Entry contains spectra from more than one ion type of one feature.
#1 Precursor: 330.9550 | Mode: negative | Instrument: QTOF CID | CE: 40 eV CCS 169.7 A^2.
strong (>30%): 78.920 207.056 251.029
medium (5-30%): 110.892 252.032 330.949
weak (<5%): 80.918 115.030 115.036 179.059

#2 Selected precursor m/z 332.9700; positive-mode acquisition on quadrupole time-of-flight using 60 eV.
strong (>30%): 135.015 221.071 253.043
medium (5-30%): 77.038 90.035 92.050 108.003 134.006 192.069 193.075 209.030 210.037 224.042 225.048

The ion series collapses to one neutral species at 331.9623 from 330.9550 as [M-H]-, 331.9627 from 332.9700 as [M+H]+.
1. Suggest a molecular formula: C14H9BrN2OS
2. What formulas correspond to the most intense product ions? from the [M+H]+ precursor, 253.043 C14H9N2OS+; 225.048 C13H9N2S+; 224.042 C13H8N2S+; 108.003 C6H4S+; 77.038 C6H5+
3. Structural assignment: O=c1[nH]c(C=Cc2cc(Br)cs2)nc2ccccc12
